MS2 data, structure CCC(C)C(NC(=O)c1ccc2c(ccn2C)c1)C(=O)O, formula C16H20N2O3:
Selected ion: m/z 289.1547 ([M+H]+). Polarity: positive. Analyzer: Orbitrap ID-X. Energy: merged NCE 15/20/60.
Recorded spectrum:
103.054	68
130.065	174	C9H8N+
148.075	192
158.060	999	C10H8NO+
158.071	133
